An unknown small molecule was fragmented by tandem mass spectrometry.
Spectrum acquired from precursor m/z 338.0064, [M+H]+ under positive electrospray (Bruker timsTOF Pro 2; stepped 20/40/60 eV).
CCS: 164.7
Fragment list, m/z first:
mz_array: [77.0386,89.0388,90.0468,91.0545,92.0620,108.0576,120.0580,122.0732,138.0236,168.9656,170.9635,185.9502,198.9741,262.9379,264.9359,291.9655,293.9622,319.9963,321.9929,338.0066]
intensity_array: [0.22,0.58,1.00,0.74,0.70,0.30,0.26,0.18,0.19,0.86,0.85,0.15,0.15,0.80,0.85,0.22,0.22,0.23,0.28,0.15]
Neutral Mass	336.9983
Precursor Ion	C11H17BrNO4S+
Formula	C11H16BrNO4S
Rdbe	4
Groups	alcohol, methoxy, sulfonamide, benzene ring, aryl bromide
Smiles	COc1cc(C)c(Br)cc1S(=O)(=O)NCCCO
